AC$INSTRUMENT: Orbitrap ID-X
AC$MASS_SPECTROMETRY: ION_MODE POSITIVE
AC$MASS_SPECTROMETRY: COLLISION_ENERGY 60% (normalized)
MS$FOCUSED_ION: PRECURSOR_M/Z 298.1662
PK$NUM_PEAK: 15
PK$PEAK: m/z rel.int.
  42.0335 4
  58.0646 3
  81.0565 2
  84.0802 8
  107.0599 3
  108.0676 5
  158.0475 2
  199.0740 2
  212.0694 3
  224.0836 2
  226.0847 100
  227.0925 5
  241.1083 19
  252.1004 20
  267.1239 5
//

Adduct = [M+H]+
Formula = C16H19N5O
Smiles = CN1CCN(c2cc3c(nn2)Oc2ccccc2N3C)CC1
Name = Pipofezine
